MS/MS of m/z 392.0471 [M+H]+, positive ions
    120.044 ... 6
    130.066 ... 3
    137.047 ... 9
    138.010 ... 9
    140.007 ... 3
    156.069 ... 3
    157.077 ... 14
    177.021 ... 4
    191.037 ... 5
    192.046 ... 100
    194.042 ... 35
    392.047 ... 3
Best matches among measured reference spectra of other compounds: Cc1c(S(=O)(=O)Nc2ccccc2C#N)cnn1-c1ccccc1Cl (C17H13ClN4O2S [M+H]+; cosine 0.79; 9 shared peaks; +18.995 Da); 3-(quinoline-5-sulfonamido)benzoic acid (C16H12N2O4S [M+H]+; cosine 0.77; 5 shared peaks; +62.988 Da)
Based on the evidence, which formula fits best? C17H14ClN3O4S
The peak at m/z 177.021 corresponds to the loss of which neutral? C8H9NO4S
Any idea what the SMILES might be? c1nn(-c2ccccc2Cl)c(C)c1S(=O)(=O)Nc1ccc(C(=O)O)cc1
Substance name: 4-[1-(2-chlorophenyl)-5-methyl-1H-pyrazole-4-sulfonamido]benzoic acid
Which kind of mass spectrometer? Bruker timsTOF Pro 2
Energy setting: 40 eV
CCS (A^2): 188.6
